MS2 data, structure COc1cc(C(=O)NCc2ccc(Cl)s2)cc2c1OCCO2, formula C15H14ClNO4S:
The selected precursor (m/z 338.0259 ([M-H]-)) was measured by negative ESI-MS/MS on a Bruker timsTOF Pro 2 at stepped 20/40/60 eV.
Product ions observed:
80.9821 = 5 <C4HS->; 92.9802 = 6 <C5HS->; 116.9564 = 4 <C4H2ClS->; 208.0611 = 13 <C10H10NO4->; 258.9942 = 3 <C12H5NO4S->; 302.0498 = 100 <C15H12NO4S->; 338.0256 = 20 <C15H13ClNO4S->
CCS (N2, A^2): 182.9
